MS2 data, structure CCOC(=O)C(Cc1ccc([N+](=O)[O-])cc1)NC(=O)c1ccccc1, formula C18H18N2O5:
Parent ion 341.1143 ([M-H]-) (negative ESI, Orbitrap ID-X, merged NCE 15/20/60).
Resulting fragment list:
45.9931[11] "NO2-",136.0400[100] "C7H6NO2-",295.0713[5] "C16H11N2O4-",341.1127[7] "C18H17N2O5-"
